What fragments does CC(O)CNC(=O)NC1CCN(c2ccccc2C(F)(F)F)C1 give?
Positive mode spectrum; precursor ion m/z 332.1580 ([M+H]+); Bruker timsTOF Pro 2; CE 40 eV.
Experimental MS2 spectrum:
130.0660:2 131.0614:4 145.0261:3[C7H4F3+] 148.0564:2 154.0471:6 154.0656:8 163.0672:4 171.0924:5 172.0385:18 174.0530:3[C8H7F3N+] 174.0721:6 191.0984:2[C11H12FN2+] 194.0786:21 211.1048:4 212.0694:5 214.0843:100[C11H11F3N+] 237.0845:4 257.0903:11[C12H12F3N2O+]
CCS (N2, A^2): 170.2
